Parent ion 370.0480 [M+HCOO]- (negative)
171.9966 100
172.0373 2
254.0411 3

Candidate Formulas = C13H12ClF4NO2 (+1.6 ppm), C10H14Cl2FN5O2 (-3.3 ppm), C9H13FN3O7P (+7.0 ppm); 85 CHNOPSFCl formulas within 10 ppm
Formula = C13H12ClF4NO2
Precursor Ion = C14H13ClF4NO4-
Fragments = 171.9966 C7H4ClFNO-
Rdbe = 6
Smiles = O=C(c1ccc(F)c(Cl)c1)N1CCC(O)(C(F)(F)F)CC1
Name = 1-(3-chloro-4-fluorobenzoyl)-4-(trifluoromethyl)piperidin-4-ol
Instrument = Bruker timsTOF Pro 2
Collision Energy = 40 eV
Ccs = 175.1
